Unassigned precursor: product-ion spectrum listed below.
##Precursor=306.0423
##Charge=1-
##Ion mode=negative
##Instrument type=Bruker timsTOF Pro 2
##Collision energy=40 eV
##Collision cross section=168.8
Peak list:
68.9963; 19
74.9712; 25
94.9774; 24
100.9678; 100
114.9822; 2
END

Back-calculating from [M-H]-, 306.0423 + 1.0073 yields a neutral mass of 307.0496 Da.
Mass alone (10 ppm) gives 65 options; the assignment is C12H12F3NO3S, error +1.9 ppm, RDBE 6.
The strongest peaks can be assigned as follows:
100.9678 CF3S-, loss of C11H11NO3
94.9774 C2HF2S-, loss of C10H10FNO3
74.9712 C2FS-, loss of C10H11F2NO3
68.9963 CF3-, loss of C11H11NO3S
Best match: O=C(CSC(F)(F)F)NCc1ccc2c(c1)OCCO2 [C12H12F3NO3S]
Heads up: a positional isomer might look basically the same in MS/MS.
